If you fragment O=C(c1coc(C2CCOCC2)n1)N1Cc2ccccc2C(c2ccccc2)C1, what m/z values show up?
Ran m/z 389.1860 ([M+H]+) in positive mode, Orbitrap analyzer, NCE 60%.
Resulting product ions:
91.0539[0.163]
94.0648[0.155]
96.0805[0.087]
106.0648[0.095]
115.0539[1.000]
122.0597[0.084]
150.0547[0.180]
152.0704[0.114]
165.0697[0.092]
178.0775[0.810]
193.1010[0.228]
